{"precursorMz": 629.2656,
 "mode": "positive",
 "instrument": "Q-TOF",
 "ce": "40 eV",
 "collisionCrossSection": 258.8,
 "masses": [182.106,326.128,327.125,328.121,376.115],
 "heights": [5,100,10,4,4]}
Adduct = [2M+Na]+
Neutral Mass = 303.1372
Formula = C19H17N3O
